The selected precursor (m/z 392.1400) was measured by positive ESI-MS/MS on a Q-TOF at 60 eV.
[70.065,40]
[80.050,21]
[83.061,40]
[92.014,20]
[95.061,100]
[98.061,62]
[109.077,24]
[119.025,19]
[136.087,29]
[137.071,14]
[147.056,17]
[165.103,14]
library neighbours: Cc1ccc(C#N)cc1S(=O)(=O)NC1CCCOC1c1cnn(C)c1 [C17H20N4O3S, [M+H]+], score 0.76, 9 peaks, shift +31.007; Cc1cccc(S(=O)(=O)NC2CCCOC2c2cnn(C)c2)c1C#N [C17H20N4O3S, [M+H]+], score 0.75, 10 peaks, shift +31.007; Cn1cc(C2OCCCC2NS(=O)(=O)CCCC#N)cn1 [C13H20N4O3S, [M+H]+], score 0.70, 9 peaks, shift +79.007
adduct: [M+H]+
neutral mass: 391.1314
formula: C17H21N5O4S
smiles: CCc1noc2ncc(S(=O)(=O)NC3CCCOC3c3cnn(C)c3)cc12
